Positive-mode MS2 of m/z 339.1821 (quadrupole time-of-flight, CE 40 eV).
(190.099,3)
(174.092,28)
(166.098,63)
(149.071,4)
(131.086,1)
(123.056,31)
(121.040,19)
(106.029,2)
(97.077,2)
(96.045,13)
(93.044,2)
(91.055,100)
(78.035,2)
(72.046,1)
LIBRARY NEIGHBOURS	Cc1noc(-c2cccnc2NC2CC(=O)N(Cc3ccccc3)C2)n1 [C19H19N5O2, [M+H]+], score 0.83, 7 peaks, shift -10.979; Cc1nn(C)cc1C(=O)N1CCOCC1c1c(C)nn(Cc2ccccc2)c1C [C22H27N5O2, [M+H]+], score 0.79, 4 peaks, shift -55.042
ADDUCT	[M+H]+
CANDIDATE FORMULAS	C19H22N4O2 (+1.6 ppm), C9H20F2N10O2 (+2.8 ppm), C12H27FN6S2 (+7.6 ppm); 38 CHNOPSFCl formulas within 10 ppm
FORMULA	C19H22N4O2
DIAGNOSTIC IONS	91.055 = benzyl/tropylium
GROUPS	amide, lactam, benzene ring, pyridine
SMILES	c1(C(=O)N(C)C)ccc(NC2CC(=O)N(Cc3ccccc3)C2)nc1
